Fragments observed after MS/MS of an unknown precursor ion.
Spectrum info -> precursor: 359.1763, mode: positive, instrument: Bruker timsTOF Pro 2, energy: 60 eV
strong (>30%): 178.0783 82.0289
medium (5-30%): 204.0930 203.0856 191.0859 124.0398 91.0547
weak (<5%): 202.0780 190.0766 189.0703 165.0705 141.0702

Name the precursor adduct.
[M+H]+
Empirical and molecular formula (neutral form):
C23H22N2O2
Suggested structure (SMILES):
Cc1noc(C)c1C(=O)NCC1CC2c3ccccc3C1c1ccccc12
